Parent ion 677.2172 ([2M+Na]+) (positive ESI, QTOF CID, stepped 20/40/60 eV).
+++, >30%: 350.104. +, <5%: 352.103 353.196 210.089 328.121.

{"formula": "C15H21NO5S", "precursor_ion": "C30H42N2NaO10S2+", "fragments": "350.104 C15H21NNaO5S+", "smiles": "CC(C(=O)N1CCCc2ccccc21)S(=O)(=O)CC(O)CO"}
